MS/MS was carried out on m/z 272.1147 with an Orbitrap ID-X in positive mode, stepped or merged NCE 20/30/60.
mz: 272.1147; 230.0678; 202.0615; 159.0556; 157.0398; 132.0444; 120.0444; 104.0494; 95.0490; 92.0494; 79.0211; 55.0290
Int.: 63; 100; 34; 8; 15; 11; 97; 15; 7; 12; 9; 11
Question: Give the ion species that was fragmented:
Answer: [M+H]+
Question: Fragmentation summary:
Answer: 230.0678 C10H8N5O2+; 95.0490 C6H7O+
Question: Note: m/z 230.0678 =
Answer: C10H8N5O2+
Question: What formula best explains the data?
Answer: C13H13N5O2
Question: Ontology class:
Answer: Triazolopyrimidines
Question: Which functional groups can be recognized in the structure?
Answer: benzene ring; pyrimidine
Question: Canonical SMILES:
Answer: CCCOc1ccccc1-c1nc2[nH][nH]nc-2c(=O)n1
Question: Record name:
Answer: Zaprinast
